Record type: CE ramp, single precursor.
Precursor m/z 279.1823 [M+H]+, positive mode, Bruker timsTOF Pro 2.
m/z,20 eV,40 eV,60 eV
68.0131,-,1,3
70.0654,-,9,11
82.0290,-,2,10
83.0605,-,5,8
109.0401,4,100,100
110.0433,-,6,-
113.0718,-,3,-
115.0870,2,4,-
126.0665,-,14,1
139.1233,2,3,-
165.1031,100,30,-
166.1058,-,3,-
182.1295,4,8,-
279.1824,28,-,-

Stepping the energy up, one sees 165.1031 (C9H13N2O+) lose its lead to 109.0401 (C5H5N2O+).
1. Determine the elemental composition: C14H22N4O2
2. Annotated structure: CCCCn1cc(C(=O)NC2CCCNC2=O)c(C)n1
